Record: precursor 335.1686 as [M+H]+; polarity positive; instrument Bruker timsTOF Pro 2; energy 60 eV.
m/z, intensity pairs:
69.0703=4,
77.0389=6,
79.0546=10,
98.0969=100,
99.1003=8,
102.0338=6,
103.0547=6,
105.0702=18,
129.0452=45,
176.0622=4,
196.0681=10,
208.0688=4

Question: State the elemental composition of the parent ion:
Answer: C17H21F2N4O+
Question: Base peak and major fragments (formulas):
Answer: 196.0681 C9H8F2N3+, 129.0452 C8H5N2+, 98.0969 C6H12N+, 79.0546 C6H7+, 77.0389 C6H5+
Question: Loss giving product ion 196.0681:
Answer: C8H13NO
Question: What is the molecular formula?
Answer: C17H20F2N4O
Question: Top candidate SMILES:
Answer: CC(=O)N1CCC(CNc2nc(C(F)F)nc3ccccc23)CC1
